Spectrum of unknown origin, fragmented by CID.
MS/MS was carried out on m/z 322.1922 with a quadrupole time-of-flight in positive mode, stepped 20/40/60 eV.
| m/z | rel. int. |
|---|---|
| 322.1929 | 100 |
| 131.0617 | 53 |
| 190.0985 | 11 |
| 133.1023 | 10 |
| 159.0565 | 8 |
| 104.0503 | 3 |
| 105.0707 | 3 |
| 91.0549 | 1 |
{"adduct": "[M+H]+", "fragments": "190.0985 C10H12N3O+, 159.0565 C9H7N2O+, 133.1023 C10H13+, 131.0617 C8H7N2+", "formula": "C20H23N3O", "groups": "amide, benzene ring, pyridine", "smiles": "Cc1ccc(C)c(C(C)N(C)C(=O)Cc2c[nH]c3ncccc23)c1"}
